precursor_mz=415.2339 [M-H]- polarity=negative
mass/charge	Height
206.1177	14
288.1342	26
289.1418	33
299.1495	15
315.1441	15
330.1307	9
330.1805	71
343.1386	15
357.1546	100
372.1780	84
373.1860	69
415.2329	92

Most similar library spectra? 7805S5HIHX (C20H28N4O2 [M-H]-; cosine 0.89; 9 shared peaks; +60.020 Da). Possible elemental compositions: C19H36ClF3N2O2 (-1.4 ppm), C22H35ClF2N2O (+1.4 ppm), C22H32N4O4 (-2.8 ppm), C14H34ClFN8O3 (-3.5 ppm), C18H36N6OS2 (+4.7 ppm); 36 CHNOPSFCl formulas within 5 ppm. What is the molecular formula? C22H32N4O4. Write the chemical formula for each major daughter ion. 373.1860 C19H25N4O4-; 372.1780 C19H24N4O4-; 357.1546 C18H21N4O4-; 343.1386 C17H19N4O4-; 330.1307 C16H18N4O4-; 315.1441 C16H19N4O3-; 299.1495 C16H19N4O2-. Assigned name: Tonapofylline. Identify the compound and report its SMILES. CCCn1c(=O)c2[nH]c(C34CCC(CCC(=O)O)(CC3)CC4)nc2n(CCC)c1=O. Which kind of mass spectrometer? Orbitrap ID-X. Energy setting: NCE 60%.
